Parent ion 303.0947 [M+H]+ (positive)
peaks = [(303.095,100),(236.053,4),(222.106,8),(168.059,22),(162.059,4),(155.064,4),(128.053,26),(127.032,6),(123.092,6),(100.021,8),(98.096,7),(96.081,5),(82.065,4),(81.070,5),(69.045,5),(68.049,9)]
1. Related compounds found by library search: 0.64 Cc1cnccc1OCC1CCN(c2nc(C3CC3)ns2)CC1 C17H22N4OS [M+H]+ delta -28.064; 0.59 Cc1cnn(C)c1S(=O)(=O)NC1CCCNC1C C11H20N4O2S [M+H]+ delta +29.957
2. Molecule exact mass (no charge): 302.0871
3. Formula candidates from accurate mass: C11H18N4O2S2 (+1.0 ppm), C7H14F3N6O2P (+2.1 ppm), C15H17ClF2O2 (-3.6 ppm); 27 CHNOPSFCl formulas within 5 ppm
4. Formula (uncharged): C11H18N4O2S2
5. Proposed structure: O=S(N)(=O)CC1CCCN(c2nc(C3CC3)ns2)C1
6. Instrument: Orbitrap ID-X
7. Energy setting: merged NCE 20/45/60
